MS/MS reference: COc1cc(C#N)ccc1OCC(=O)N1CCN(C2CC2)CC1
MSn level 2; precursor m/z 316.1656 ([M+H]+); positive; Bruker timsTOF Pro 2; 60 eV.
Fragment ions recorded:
pk 68.0498 17 [C4H6N+], pk 69.0452 5, pk 70.0652 15 [C4H8N+], pk 77.0393 5 [C6H5+], pk 80.0494 3 [C5H6N+], pk 82.0654 8 [C5H8N+], pk 83.0604 6 [C4H7N2+], pk 84.0688 5 [C4H8N2+], pk 84.0812 8 [C5H10N+], pk 94.0658 4 [C6H8N+], pk 96.0813 6 [C6H10N+], pk 97.0766 92 [C5H9N2+], pk 102.0344 9 [C7H4N+], pk 110.0847 3 [C6H10N2+], pk 111.0921 8 [C6H11N2+], pk 117.0224 7 [C7H3NO+], pk 124.0760 3 [C7H10NO+], pk 139.0870 20 [C7H11N2O+], pk 146.0245 100 [C8H4NO2+], pk 147.0317 65 [C8H5NO2+]
